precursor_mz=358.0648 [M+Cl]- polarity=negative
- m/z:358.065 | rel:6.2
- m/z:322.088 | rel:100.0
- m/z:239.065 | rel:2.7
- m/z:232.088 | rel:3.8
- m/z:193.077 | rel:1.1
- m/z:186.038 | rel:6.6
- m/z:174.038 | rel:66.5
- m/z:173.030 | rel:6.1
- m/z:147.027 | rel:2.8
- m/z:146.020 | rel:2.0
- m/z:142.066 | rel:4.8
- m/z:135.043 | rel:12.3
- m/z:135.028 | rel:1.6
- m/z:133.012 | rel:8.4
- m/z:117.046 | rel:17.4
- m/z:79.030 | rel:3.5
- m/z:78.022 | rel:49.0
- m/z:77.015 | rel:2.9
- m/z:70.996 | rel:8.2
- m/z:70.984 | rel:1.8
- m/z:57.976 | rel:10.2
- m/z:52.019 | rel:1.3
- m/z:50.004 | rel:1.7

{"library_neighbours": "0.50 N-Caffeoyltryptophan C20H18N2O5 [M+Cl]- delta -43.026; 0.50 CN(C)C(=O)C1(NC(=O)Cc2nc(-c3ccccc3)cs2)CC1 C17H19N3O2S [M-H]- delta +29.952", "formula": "C15H13N7S", "neutral_losses": "ClH (hydrogen chloride) to 322.088", "smiles": "c1ccc(-c2csc(CCNc3ccc4nnnn4n3)n2)cc1", "name": "N-[2-(4-phenyl-1,3-thiazol-2-yl)ethyl]tetraazolo[1,5-b]pyridazin-6-amine", "instrument": "Orbitrap ID-X, MSn scans merged into one pseudo-MS2", "collision_energy": "NCE 15/20/40/60 merged"}
